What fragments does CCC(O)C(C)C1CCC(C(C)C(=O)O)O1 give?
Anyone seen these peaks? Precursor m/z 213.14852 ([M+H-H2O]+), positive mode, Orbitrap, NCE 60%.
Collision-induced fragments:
strong (>30%): 41.03877 [C3H5+] 43.05442 [C3H7+] 71.08566 [C5H11+]
medium (5-30%): 43.01804 [C2H3O+] 55.05441 [C4H7+] 67.05439 [C5H7+] 69.07004 [C5H9+] 79.05438 [C6H7+] 81.07003 [C6H9+] 91.05449 [C7H7+] 93.07015 [C7H9+] 95.08579 [C7H11+]
weak (<5%): 55.01800 [C3H3O+] 95.04939 [C6H7O+] 105.07035 [C8H9+]
